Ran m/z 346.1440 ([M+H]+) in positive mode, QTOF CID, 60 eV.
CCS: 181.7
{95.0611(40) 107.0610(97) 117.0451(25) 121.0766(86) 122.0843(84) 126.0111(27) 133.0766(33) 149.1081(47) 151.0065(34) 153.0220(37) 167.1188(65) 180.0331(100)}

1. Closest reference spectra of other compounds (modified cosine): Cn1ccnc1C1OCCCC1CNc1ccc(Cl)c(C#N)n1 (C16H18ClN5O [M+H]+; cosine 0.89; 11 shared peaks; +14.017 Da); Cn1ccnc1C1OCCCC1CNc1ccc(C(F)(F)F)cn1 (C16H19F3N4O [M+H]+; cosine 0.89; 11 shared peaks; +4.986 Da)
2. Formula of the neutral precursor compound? C17H20ClN5O
3. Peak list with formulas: 180.0331 C8H7ClN3+, 167.1188 C9H15N2O+, 153.0220 C7H6ClN2+, 149.1081 C9H13N2+, 122.0843 C7H10N2+, 121.0766 C7H9N2+, 107.0610 C6H7N2+, 95.0611 C5H7N2+
4. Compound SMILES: Cc1c(Cl)cnc(NCC2CCCOC2c2nccn2C)c1C#N
